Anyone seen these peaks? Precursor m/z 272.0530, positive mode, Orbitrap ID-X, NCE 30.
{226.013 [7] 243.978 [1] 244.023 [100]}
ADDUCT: [M+H]+
FORMULA: C12H8F3NO3
SMILES: CCOC(=O)c1c[nH]c2c(F)c(F)c(F)cc2c1=O
